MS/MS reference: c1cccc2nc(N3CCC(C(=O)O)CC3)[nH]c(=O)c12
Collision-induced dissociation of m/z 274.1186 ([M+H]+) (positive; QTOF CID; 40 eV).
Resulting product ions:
90.0348 4
117.0455 5
132.0450 14
145.0403 71
158.0606 6
162.0666 5
174.0668 100
186.0672 5
200.0830 46
211.0870 6
212.0837 5
226.0985 9
227.1045 5
228.1139 39
256.1084 10
274.1189 15
